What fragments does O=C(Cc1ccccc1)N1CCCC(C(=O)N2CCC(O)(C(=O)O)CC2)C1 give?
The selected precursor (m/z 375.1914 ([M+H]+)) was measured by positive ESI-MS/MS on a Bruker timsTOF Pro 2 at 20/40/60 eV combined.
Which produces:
84.081	35
91.055	15
110.060	4
112.076	50
128.071	3
146.082	20
158.081	4
202.123	10
228.123	2
230.118	18
257.150	20
357.181	4
375.192	100
CCS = 189.1
